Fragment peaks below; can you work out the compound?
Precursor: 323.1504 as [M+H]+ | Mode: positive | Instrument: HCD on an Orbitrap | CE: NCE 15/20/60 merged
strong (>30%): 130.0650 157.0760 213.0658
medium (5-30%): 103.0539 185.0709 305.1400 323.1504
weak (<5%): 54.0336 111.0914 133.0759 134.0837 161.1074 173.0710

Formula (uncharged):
C18H18N4O2
Suggested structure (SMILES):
O=C(Cn1cc(-c2ccccc2)ncc1=O)NCCn1cccc1
